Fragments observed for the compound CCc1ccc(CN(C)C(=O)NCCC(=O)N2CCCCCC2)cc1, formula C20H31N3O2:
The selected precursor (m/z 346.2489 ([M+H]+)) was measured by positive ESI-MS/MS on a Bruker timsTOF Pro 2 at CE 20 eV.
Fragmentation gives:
mid-size peaks (5-30%) | 119.086 [C9H11+]	247.145 [C14H19N2O2+]	289.229	346.250 [C20H32N3O2+]
big peaks (above 30% of base peak) | 150.128 [C10H16N+]	197.129 [C10H17N2O2+]
Collision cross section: 190.5
